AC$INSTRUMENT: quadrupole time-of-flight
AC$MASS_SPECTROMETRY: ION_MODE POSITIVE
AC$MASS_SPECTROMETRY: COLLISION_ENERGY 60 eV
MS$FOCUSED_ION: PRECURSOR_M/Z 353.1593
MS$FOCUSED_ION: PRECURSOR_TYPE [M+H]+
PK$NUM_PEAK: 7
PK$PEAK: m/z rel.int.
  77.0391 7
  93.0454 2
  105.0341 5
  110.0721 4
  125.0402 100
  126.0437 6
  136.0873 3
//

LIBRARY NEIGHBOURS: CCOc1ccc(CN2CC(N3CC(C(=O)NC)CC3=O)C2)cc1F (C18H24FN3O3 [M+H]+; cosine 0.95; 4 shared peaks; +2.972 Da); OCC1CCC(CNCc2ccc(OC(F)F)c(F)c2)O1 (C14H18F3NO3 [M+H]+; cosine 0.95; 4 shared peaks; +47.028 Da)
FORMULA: C17H19F3N4O
DIAGNOSTIC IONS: 77.0391 = phenyl
SMILES: Cc1nccnc1N1CCN(Cc2ccc(OC(F)F)c(F)c2)CC1
